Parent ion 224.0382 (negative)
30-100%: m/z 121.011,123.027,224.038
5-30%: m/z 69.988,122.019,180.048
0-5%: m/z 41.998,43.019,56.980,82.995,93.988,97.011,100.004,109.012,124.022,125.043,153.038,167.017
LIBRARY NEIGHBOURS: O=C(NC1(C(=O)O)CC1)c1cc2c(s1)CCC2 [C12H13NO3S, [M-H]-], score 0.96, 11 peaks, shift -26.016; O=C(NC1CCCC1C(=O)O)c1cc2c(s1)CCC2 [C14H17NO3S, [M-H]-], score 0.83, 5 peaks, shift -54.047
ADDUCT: [M-H]-
CANDIDATE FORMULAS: C8H13F2NS2 (-1.2 ppm), C11H4FN5 (+1.8 ppm), C10H11NO3S (-2.2 ppm); 6 CHNOPSFCl formulas within 5 ppm
FORMULA: C10H11NO3S
DIAGNOSTIC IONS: 41.998 = cyanate
SMILES: O=C(O)CNC(=O)c1cc2c(s1)CCC2
INSTRUMENT: Orbitrap ID-X
COLLISION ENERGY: stepped or merged NCE 20/30/60
